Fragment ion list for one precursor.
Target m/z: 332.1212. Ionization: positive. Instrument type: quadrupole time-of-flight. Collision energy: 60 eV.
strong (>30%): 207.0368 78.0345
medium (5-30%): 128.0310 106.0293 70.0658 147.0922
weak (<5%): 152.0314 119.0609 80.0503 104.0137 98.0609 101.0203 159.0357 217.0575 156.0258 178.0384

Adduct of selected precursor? [M+H]+
Which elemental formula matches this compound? C17H15F2N3O2
Propose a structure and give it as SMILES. O=C(Nc1ccc(F)c(F)c1)c1cccc(C(=O)N2CCCC2)n1
